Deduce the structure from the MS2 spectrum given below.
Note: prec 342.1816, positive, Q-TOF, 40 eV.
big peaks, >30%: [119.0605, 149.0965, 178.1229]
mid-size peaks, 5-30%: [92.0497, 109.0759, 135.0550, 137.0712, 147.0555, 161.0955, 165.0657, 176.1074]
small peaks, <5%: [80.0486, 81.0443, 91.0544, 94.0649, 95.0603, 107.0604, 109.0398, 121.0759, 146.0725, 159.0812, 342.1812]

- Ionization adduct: [M+H]+
- Provide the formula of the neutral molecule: C19H23N3O3
- What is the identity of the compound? 7-methoxy-3-[3-(oxolan-3-yl)-1H-pyrazole-4-carbonyl]-2,3,4,5-tetrahydro-1H-3-benzazepine
- Inferred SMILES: COc1ccc2c(c1)CCN(C(=O)c1c[nH]nc1C1CCOC1)CC2
